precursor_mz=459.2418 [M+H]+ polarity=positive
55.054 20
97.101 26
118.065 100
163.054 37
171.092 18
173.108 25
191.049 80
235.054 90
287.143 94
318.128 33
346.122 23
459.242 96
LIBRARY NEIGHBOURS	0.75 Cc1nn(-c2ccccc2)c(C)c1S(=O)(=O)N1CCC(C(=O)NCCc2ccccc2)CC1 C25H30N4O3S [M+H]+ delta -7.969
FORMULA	C24H34N4O3S
GROUPS	amide, sulfonamide, benzene ring, piperidine, pyrazole
SMILES	Cc1nn(-c2ccccc2)c(C)c1S(=O)(=O)N1CCC(C(=O)NC2CCCCCC2)CC1
INSTRUMENT	Orbitrap ID-X
COLLISION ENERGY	NCE 20/30/60 merged
